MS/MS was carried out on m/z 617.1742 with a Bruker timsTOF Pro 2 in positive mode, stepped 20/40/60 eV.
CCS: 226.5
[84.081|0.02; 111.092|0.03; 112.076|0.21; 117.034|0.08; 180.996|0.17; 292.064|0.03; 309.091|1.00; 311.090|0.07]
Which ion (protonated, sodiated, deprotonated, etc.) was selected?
[2M+H]+
What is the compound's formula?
C14H16N2O4S
Top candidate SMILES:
CC1NC(=O)CCC1NS(=O)(=O)c1cccc2ccoc12
